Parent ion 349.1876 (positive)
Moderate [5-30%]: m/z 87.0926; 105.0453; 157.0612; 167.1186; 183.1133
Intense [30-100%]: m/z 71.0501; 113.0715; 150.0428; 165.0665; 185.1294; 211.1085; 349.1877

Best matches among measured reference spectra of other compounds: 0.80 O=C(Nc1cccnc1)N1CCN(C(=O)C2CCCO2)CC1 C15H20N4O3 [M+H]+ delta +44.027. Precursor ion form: [M+H]+. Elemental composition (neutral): C17H24N4O4. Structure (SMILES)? COc1ncc(C)cc1NC(=O)N1CCN(C(=O)C2CCCO2)CC1. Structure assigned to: N-(2-methoxy-5-methylpyridin-3-yl)-4-(oxolane-2-carbonyl)piperazine-1-carboxamide. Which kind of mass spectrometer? Bruker timsTOF Pro 2. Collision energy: stepped 20/40/60 eV. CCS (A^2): 180.2.
